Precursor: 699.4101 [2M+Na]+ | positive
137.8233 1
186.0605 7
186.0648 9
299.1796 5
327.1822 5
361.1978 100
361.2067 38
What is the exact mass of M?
338.2107
Molecular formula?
C20H26N4O
Which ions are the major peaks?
361.1978 C20H26N4NaO+, 186.0648 C8H9N3NaO+
Predicted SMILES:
O=C(NC1CCc2cn[nH]c2C1)N1CCC(Cc2ccccc2)CC1
Instrument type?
Bruker timsTOF Pro 2
Energy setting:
60 eV
Collision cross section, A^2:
268.2
